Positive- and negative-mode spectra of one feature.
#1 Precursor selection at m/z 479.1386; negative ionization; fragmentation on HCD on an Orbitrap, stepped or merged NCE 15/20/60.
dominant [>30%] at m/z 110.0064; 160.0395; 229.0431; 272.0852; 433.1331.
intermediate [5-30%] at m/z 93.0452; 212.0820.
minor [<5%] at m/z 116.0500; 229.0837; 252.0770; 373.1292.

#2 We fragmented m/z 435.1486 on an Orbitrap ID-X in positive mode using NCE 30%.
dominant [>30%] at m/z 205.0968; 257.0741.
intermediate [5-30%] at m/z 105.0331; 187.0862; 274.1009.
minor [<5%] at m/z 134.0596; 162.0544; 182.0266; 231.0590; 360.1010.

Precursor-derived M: 434.1404 from 479.1386 as [M+HCOO]-; 434.1413 from 435.1486 as [M+H]+.
Formula	C23H22N4O3S
Fragments	from the [M+H]+ precursor, 274.1009 C14H16N3OS+; 257.0741 C14H13N2OS+; 205.0968 C11H13N2O2+; 134.0596 C8H8NO+; 105.0331 C7H5O+
Smiles	O=C(CNC(=O)c1ccccc1)NCCSc1ccc(C(=O)Nc2ccccc2)cn1
Name	N-PHENYL-6-({2-[2-(PHENYLFORMAMIDO)ACETAMIDO]ETHYL}SULFANYL)PYRIDINE-3-CARBOXAMIDE
